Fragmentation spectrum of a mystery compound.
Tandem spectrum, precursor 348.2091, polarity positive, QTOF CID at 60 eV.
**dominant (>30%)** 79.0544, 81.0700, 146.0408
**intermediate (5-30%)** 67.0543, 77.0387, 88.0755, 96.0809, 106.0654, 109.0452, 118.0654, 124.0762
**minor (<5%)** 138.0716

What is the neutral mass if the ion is [M+H]+? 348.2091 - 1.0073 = 347.2018 Da.
Mass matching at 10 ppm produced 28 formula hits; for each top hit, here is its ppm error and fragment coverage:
C19H26FN3O2 +2.6 ppm, 100%
C14H29N5O3S +7.8 ppm, 96%
C17H34NO2PS -8.5 ppm, 96%
C24H26FN -8.9 ppm, 94%
In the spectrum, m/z 109.0452 is attributed to C7H6F+ from C19H26FN3O2, which C14H29N5O3S cannot reproduce.
best_formula=C19H26FN3O2 ppm_error=+2.6 rdbe=8
Main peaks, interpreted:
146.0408 C9H5FN+, loss of C10H22N2O2
124.0762 C7H10NO+, loss of C12H17FN2O
109.0452 C7H6F+, loss of C12H21N3O2; fluorobenzyl
106.0654 C7H8N+, loss of C12H19FN2O2
96.0809 C6H10N+, loss of C13H17FN2O2
88.0755 C4H10NO+, loss of C15H17FN2O
81.0700 C6H9+, loss of C13H18FN3O2
79.0544 C6H7+, loss of C13H20FN3O2
77.0387 C6H5+, loss of C13H22FN3O2; phenyl
Pieces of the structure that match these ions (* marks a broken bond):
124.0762 *C(=O)N1CCC2CC2C1
109.0452 *C(*)c1ccccc1F
96.0809 *N1CCC2CC2C1
88.0755 *N1CCOCC1
Result: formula C19H26FN3O2, SMILES C1COCCN1C(CNC(=O)N1CCC2CC2C1)c1ccccc1F
